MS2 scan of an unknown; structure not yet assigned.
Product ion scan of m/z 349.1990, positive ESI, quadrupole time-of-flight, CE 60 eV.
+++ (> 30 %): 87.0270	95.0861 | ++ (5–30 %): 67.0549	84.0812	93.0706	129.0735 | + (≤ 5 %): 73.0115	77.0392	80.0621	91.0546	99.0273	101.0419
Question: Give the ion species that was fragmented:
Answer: [M+H]+
Question: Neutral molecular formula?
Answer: C16H32N2O2S2
Question: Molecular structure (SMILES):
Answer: CC(C)CS(=O)(=O)N1CCC(NC2CSC(C(C)C)C2)CC1
